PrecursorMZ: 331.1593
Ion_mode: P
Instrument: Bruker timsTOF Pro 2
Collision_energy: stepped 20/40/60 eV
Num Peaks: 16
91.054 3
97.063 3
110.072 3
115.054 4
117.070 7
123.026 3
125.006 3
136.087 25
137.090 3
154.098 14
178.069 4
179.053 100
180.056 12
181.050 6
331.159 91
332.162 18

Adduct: [M+H]+
Formula: C17H22N4OS
Groups: amide, thiophene
Smiles: Cc1nnc2n1CC(NC(=O)c1cc3c(s1)CCCCC3)CC2
